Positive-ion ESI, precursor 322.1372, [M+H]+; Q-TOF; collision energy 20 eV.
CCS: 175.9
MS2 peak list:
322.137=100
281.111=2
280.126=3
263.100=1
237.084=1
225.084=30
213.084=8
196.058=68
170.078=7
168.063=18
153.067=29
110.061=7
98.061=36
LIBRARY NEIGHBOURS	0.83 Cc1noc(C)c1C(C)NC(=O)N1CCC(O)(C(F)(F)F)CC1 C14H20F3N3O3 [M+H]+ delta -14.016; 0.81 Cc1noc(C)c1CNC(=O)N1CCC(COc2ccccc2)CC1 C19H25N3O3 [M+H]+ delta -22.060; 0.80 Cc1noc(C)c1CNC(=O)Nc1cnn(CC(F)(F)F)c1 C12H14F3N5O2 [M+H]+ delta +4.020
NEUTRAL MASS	321.1289
FORMULA	C16H17F2N3O2
GROUPS	urea, benzene ring, aryl fluoride
SMILES	Cc1noc(C)c1CNC(=O)N1CCc2c(F)ccc(F)c2C1
NAME	N-[(3,5-dimethyl-1,2-oxazol-4-yl)methyl]-5,8-difluoro-1,2,3,4-tetrahydroisoquinoline-2-carboxamide
